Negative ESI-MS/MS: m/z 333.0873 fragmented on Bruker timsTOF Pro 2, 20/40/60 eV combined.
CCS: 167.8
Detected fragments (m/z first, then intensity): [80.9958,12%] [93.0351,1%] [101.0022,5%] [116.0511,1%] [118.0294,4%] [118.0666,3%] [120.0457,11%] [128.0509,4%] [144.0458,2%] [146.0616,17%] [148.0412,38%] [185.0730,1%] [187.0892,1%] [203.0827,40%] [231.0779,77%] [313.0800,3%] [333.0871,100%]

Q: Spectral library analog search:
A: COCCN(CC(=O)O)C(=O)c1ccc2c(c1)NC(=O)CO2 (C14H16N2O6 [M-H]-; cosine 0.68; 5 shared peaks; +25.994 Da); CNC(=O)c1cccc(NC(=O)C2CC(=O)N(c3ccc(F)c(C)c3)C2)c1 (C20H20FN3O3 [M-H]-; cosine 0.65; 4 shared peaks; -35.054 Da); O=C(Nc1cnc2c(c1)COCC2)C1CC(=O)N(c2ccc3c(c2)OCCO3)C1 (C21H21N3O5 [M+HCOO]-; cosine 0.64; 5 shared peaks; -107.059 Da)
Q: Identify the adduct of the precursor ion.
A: [M-H]-
Q: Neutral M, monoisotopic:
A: 334.0941
Q: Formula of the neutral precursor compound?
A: C14H14F4N2O3
Q: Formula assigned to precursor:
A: C14H13F4N2O3-
Q: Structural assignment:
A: O=C1COc2ccccc2N1CCCNC(=O)C(F)(F)C(F)F
